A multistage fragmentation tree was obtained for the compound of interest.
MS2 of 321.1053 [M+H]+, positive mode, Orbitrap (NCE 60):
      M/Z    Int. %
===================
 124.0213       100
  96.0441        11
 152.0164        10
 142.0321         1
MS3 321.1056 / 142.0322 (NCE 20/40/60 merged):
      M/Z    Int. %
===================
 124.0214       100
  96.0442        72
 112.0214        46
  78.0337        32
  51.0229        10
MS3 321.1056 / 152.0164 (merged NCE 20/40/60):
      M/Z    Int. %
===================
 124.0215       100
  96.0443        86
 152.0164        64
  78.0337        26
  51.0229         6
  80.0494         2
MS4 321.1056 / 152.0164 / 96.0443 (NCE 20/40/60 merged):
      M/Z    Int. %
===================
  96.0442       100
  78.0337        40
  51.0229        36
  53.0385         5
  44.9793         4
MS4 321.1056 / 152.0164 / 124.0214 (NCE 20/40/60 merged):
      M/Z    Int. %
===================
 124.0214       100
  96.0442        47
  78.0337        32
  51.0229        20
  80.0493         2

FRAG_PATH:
C19H17N2OS+, minus C12H11N gives C7H6NOS+, minus C2S gives C5H6NO+
C19H17N2OS+, minus C12H11N gives C7H6NOS+, minus CO gives C6H6NS+
1. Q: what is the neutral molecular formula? C19H16N2OS
2. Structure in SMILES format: O=C(CSc1ccccn1)N(c1ccccc1)c1ccccc1
